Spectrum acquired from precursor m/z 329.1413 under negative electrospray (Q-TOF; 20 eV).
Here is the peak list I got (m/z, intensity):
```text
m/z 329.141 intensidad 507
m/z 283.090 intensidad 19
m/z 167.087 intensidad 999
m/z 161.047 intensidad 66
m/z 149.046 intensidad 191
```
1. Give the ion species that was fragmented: [M-H]-
2. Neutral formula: C20H18N4O
3. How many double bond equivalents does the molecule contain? 14
4. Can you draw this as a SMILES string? Cc1noc2ncnc(NCC(c3ccccc3)c3ccccc3)c12
